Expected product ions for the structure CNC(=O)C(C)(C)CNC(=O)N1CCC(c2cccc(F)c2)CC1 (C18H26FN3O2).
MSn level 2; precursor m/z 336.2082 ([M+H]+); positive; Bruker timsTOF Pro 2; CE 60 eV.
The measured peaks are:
MINOR (0-5%):
103.055
MODERATE (5-30%):
98.061 [C5H8NO+] 115.055 121.045 [C8H6F+] 123.061 [C8H8F+] 133.046 [C9H6F+] 134.053 [C9H7F+] 146.054 [C10H7F+] 147.061 [C10H8F+] 148.069 [C10H9F+] 161.077 [C11H10F+] 164.092 180.119 [C11H15FN+]
MAJOR (30-100%):
109.046 [C7H6F+] 135.061 [C9H8F+] 163.093 [C11H12F+]
CCS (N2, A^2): 188.1
